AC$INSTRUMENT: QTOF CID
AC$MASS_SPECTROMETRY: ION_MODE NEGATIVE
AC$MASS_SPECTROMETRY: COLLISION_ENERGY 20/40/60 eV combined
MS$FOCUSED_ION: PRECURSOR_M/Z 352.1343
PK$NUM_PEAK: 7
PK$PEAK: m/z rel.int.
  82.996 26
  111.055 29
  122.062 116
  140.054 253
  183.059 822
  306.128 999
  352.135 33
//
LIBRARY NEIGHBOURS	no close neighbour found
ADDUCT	[M+HCOO]-
NEUTRAL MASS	307.1354
FORMULA	C15H21N3O2S
SMILES	C1(=O)CC(NC(=O)NC(CC)c2cccs2)CN1C1CC1
